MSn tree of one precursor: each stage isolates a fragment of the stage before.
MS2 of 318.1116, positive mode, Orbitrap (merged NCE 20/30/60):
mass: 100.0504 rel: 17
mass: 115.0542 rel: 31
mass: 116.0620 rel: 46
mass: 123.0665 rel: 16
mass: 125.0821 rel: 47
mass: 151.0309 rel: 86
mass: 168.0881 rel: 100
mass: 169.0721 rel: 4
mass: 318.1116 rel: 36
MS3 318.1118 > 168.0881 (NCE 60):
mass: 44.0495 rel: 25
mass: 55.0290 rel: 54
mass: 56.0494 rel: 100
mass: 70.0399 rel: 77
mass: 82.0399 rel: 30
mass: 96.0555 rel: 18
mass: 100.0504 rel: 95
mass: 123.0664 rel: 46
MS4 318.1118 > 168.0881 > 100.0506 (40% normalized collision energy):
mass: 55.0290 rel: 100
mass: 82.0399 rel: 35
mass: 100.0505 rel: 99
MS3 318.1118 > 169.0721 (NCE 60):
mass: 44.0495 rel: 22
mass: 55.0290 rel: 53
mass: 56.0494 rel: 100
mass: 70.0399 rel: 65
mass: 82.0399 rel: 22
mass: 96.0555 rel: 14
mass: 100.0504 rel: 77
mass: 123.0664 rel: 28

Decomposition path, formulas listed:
C15H17ClN5O+ -(C9H7Cl)-> C6H10N5O+
- Which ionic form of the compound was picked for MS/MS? [M+H]+
- Provide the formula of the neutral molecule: C15H16ClN5O
- Elucidated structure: O=C(NC1CCc2c(Cl)cccc21)N1CCn2cnnc2C1
